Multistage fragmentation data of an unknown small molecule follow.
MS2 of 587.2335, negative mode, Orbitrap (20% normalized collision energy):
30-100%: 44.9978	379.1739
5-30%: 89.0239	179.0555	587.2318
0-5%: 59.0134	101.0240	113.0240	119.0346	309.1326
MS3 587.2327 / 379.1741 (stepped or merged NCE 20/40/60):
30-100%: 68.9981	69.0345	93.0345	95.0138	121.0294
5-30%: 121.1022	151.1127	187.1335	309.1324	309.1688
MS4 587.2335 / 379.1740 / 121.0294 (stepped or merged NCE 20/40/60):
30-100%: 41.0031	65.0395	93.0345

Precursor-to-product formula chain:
C27H39O14-, minus C7H12O7 gives C20H27O7-, minus C13H22O5 gives C7H5O2-
Q: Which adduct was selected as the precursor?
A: [M+HCOO]-
Q: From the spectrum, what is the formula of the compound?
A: C26H38O12
Q: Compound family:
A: Organooxygen compounds / Carbohydrates and carbohydrate conjugates
Q: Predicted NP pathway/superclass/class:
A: Terpenoids / Monoterpenoids
Q: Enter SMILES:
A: CC=C1C(OC2OC(CO)C(O)C(O)C2O)OC=C2C(=O)OC3CC(C(C)CO)C(COC(=O)CC21)C3C
Q: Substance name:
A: Jasminin
